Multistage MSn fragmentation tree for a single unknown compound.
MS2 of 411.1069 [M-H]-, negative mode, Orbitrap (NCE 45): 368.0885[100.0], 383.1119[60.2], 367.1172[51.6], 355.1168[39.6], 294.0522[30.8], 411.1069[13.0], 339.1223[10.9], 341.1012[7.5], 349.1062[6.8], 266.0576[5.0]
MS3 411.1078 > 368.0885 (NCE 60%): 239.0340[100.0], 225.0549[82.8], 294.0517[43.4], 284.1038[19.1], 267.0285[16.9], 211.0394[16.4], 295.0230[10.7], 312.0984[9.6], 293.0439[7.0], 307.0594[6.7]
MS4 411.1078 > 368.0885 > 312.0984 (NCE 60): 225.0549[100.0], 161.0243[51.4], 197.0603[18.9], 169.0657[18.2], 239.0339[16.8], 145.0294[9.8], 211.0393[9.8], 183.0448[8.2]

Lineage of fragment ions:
C22H19O8- -(C2H3O)-> C20H16O7- -(C2O2)-> C18H16O5-
Empirical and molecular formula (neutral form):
C22H20O8
Deduced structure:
c12cc3c(c(O)c1c(=O)c1c(O)ccc(CCC(C)(C)O)c1o2)C1(O)C=COC1O3
What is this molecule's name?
Austocystin D
